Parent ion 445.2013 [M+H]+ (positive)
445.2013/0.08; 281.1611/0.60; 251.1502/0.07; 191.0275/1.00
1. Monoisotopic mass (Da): 444.1944
2. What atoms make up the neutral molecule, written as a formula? C21H28N6O3S
3. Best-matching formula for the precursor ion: C21H29N6O3S+
4. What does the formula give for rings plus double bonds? 11
5. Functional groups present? amide, methoxy, piperidine, thiazole
6. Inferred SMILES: CCn1c(C2CCN(C(=O)c3sc(-n4cccc4)nc3C)CC2)nn(CCOC)c1=O
7. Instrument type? Orbitrap ID-X
8. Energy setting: NCE 20%
